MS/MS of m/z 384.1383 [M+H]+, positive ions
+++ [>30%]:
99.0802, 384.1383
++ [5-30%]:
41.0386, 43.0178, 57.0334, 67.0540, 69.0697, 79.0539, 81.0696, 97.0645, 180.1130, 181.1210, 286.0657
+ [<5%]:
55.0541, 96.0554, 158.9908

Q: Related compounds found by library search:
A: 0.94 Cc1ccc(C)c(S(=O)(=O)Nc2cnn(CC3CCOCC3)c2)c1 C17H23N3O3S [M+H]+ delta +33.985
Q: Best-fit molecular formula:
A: C17H22FN3O4S
Q: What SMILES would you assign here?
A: CCOc1ccc(S(=O)(=O)Nc2cnn(CC3CCOCC3)c2)cc1F
Q: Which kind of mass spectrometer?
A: Orbitrap ID-X, MSn scans merged into one pseudo-MS2
Q: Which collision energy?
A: merged NCE 20/30/40/60
